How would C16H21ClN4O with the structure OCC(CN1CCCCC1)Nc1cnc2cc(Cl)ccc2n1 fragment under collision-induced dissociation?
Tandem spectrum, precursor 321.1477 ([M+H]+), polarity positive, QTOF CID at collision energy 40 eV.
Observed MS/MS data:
          mz    abundance   Annotation
======================================
      86.097            4      C5H12N+
      98.097           62      C6H12N+
     109.051            6
     124.113           15      C8H14N+
     128.027            4
     142.123           13     C8H16NO+
     143.039           56
     163.006           12    C8H4ClN2+
     165.022            4    C8H6ClN2+
     180.032            6    C8H7ClN3+
     182.034            7
     191.037           10   C10H8ClN2+
     192.033           16    C9H7ClN3+
     204.033            9   C10H7ClN3+
     206.048            6   C10H9ClN3+
     218.049           33   C11H9ClN3+
     236.059          100 C11H11ClN3O+
Ion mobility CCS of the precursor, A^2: 175.7
